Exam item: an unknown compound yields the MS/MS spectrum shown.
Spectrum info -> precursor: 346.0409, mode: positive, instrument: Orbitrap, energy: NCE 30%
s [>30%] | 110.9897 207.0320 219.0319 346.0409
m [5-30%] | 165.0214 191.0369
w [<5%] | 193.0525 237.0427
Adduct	[M+H]+
Formula	C16H12ClN3O2S
Smiles	N1(C(=O)c2ccsc2)CCc2nc3ccc(Cl)cn3c(=O)c2C1
